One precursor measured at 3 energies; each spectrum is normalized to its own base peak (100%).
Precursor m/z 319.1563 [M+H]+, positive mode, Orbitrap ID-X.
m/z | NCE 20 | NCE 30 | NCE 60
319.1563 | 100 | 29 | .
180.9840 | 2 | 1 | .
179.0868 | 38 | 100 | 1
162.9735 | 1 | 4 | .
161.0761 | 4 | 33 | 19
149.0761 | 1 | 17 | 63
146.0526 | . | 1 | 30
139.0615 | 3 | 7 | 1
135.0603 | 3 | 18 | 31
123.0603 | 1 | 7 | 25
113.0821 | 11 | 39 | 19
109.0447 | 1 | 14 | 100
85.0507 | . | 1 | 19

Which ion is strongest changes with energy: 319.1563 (C16H20FN4O2+) at the low end, 109.0447 (C7H6F+) at the high end.
{"formula": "C16H19FN4O2", "smiles": "CCn1cnnc1NC(=O)C1(c2cccc(F)c2)CCOCC1"}
